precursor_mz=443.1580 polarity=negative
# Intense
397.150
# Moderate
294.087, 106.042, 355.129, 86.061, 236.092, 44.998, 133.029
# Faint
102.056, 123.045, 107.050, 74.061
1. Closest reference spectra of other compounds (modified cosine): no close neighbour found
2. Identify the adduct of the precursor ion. [M+HCOO]-
3. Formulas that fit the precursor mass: C14H28Cl2N6O3 (-0.5 ppm), C11H24FN8O5P (+1.7 ppm), C10H26ClF3N8OS (+1.8 ppm), C20H22N4O5 (+2.0 ppm); 57 CHNOPSFCl formulas within 5 ppm
4. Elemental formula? C20H22N4O5
5. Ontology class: Phenylpropanoids and polyketides > Depsides and depsidones
6. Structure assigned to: Camostat Mesilate
7. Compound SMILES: CN(C)C(=O)COC(=O)Cc1ccc(OC(=O)c2ccc(N=C(N)N)cc2)cc1
8. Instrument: Orbitrap ID-X
9. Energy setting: merged NCE 15/20/60
